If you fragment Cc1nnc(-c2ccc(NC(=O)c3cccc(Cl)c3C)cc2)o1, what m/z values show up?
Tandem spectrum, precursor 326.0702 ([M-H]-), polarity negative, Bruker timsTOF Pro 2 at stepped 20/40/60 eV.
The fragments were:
{"x": [117.0465,143.0256,158.0364,200.0473,247.0752,269.0499,283.0523,326.0709], "height": [0.14,0.27,0.06,0.02,0.04,0.72,0.04,1.00]}
CCS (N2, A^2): 182.3
